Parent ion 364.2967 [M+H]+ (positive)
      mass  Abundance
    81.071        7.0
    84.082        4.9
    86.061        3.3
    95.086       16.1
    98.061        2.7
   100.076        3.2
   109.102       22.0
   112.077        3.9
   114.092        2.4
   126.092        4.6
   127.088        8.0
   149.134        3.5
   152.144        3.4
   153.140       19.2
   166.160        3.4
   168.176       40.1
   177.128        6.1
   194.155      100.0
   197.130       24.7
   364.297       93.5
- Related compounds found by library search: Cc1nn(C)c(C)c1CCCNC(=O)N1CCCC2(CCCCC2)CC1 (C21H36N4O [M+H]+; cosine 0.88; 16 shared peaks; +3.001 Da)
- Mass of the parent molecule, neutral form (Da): 363.2886
- Formulas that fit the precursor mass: C14H37N9S (+0.4 ppm), C19H42NO3P (-2.2 ppm), C21H37N3O2 (+2.3 ppm), C20H42ClNO2 (-2.7 ppm), C18H41N3O2S (-7.0 ppm); 12 CHNOPSFCl formulas within 10 ppm
- What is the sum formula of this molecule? C21H37N3O2
- What's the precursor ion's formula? C21H38N3O2+
- Fragment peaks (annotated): 197.130 C10H17N2O2+, 194.155 C12H20NO+, 168.176 C11H22N+, 153.140 C9H17N2+, 109.102 C8H13+
- Diagnostic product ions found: 84.082 = tetrahydropyridinium (piperidine type)
- What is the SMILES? N1(C(=O)NC2CCN(C(=O)C(C)C)CC2)CCCC2(CCCCC2)CC1
- Instrument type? Bruker timsTOF Pro 2
- CE: 20/40/60 eV combined
- Collision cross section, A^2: 192.8
